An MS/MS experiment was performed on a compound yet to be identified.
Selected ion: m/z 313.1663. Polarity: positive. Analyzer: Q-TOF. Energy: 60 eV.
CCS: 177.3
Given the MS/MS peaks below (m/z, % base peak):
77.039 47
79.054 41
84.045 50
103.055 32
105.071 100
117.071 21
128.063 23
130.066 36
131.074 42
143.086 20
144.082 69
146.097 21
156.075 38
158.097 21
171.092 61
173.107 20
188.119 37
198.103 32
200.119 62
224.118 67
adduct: [M+H]+
neutral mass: 312.1586
precursor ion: C17H21N4O2+
fragments: 224.118 C14H14N3+, 200.119 C12H14N3+, 171.092 C11H11N2+, 105.071 C8H9+, 84.045 C4H6NO+
diagnostic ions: 77.039 = phenyl
formula: C17H20N4O2
rdbe: 10
groups: amide, benzene ring, pyrazole
smiles: CC(=O)N1CC(C(=O)Nc2cc(-c3cc(C)cc(C)c3)n[nH]2)C1
